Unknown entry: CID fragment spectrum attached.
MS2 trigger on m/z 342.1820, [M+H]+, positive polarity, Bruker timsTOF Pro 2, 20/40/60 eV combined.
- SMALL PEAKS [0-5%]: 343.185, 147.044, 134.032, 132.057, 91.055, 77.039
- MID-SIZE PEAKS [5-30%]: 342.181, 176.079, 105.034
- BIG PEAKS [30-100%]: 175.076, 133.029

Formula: C19H23N3O3
Smiles: CCc1nc(C2CCCN2C(=O)c2cccc3c2OC(C)C3C)no1
